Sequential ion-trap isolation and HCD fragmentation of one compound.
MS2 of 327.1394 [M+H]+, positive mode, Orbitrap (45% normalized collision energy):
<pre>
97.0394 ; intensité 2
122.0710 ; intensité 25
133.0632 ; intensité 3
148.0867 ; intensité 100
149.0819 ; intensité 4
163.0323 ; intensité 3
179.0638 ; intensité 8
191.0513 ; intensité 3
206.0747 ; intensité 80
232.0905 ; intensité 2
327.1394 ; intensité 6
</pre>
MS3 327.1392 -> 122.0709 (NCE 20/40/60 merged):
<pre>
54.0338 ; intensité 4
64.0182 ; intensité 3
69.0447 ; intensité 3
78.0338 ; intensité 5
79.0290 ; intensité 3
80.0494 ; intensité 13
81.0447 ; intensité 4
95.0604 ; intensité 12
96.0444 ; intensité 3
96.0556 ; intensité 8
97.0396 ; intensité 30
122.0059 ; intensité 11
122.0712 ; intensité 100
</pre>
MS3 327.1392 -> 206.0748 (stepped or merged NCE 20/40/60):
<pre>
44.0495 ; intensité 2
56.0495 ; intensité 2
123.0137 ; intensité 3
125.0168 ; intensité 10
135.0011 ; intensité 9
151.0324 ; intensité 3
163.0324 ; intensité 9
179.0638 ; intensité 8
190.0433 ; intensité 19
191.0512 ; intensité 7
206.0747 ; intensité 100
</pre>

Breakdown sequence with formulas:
C16H19N6S+ -(C10H11N3S)-> C6H8N3+
C16H19N6S+ -(C6H7N3)-> C10H12N3S+
{"formula": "C16H18N6S", "smiles": "CCc1nc(N2CCN(c3ncccn3)CC2)c2ccsc2n1"}
